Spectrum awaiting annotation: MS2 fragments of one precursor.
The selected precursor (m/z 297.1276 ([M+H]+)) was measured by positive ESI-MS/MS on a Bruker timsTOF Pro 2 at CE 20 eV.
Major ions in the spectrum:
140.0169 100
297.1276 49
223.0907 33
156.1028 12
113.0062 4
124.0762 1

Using [M+H]+, the arithmetic 297.1276 - 1.0073 gives 296.1203 Da for M.
Mass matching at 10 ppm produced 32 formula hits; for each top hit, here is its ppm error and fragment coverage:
C14H20N2O3S +2.9 ppm, 100%
C8H21N6O2PS +6.4 ppm, 100%
C11H18F2N2O5 +6.6 ppm, 100%
Tie-break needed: C14H20N2O3S = C11H18F2N2O5 on fragment coverage. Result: C14H20N2O3S (+2.9 ppm, RDBE 6).
Given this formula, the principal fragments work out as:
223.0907 C11H15N2OS+, loss of C3H6O2
156.1028 C8H14NO2+, loss of C6H7NOS
140.0169 C6H6NOS+, loss of C8H15NO2
113.0062 C5H5OS+, loss of C9H16N2O2
Substructures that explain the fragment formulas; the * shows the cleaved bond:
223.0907 *C1CCCCN1Cc1cc(C(N)=O)cs1
156.1028 *N1CCCCC1CC(=O)OC
140.0169 *Cc1cc(C(N)=O)cs1
113.0062 *C(=O)c1csc(*)c1
Identification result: methyl 2-{1-[(4-carbamoylthiophen-2-yl)methyl]piperidin-2-yl}acetate (C14H20N2O3S) with SMILES COC(=O)CC1CCCCN1Cc1cc(C(N)=O)cs1.
